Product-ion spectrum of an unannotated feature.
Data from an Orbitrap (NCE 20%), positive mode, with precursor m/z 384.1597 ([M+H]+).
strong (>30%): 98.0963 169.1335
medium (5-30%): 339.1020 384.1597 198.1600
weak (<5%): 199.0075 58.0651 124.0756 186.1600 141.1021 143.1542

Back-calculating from [M+H]+, 384.1597 - 1.0073 yields a neutral mass of 383.1524 Da.
Elemental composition C19H27Cl2N3O (-1.8 ppm, RDBE 7), picked from 46 formulas within 5 ppm.
Going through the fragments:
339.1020 C17H21Cl2N2O+, loss of dimethylamine or ethylamine (C2H7N)
199.0075 C10H9Cl2+, loss of C9H19N3O
198.1600 C10H20N3O+, loss of C9H8Cl2
169.1335 C9H17N2O+, loss of C10H11Cl2N
124.0756 C7H10NO+, loss of C12H18Cl2N2
98.0963 C6H12N+, loss of C13H16Cl2N2O
58.0651 C3H8N+, loss of C16H20Cl2N2O; dimethyliminium
All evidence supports C19H27Cl2N3O with the connectivity CN(C)CC1CCN(C(=O)NCC2CC2c2ccc(Cl)cc2Cl)CC1.
